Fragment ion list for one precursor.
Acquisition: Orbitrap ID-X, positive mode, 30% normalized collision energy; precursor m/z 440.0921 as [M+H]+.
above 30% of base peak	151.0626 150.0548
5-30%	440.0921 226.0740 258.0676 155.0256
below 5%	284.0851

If [M+H]+ is correct, the neutral compound is 440.0921 - 1.0073 = 439.0848 Da.
Formula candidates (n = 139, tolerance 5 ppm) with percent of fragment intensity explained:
C14H17N9O4S2 +0.8 ppm, 100%
C16H12F3N7O5 -0.9 ppm, 100%
C23H19Cl2N3O2 -1.4 ppm, 100%
C12H18ClN7O9 -1.4 ppm, 100%
C21H17N3O6S +2.3 ppm, 100%
Tie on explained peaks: C21H17N3O6S vs C14H17N9O4S2. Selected C21H17N3O6S at +2.3 ppm, RDBE 15.
Consistent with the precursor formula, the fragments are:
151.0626 C8H9NO2+, loss of C13H9N2O4S
150.0548 C8H8NO2+, loss of C13H10N2O4S
Hence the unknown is CN1C(=O)c2cc(S(=O)(=O)Nc3ccc4c(c3)OCCO4)ccc2Oc2cccnc21, corresponding to C21H17N3O6S.
